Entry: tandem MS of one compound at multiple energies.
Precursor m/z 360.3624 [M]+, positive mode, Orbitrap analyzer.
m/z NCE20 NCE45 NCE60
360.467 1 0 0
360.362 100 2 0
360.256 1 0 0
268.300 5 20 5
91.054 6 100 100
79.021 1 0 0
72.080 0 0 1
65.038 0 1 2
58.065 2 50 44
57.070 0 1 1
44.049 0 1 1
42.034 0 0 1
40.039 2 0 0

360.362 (C25H46N+) rules the low-energy spectrum, and 91.054 (C7H7+) rules the high-energy one.
fragments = 268.300 C18H38N+, 91.054 C7H7+, 58.065 C3H8N+
formula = C25H46N+
smiles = CCCCCCCCCCCCCCCC[N+](C)(C)Cc1ccccc1
name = Cetalkonium
